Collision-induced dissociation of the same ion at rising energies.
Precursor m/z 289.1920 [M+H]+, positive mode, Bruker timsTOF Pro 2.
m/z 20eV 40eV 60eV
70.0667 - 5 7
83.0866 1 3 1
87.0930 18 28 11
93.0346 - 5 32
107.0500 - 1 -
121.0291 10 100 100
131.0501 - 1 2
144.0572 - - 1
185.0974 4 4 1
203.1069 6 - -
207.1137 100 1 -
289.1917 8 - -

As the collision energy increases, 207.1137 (C11H15N2O2+) gives way to 121.0291 (C7H5O2+) as the dominant ion.
FRAGMENTS	207.1137 C11H15N2O2+; 121.0291 C7H5O2+; 93.0346 C6H5O+; 87.0930 C4H11N2+
FORMULA	C17H24N2O2
SMILES	NC1CCN(C(=O)c2ccccc2OC2CCCCC2)C1
NAME	1-[2-(cyclohexyloxy)benzoyl]pyrrolidin-3-amine
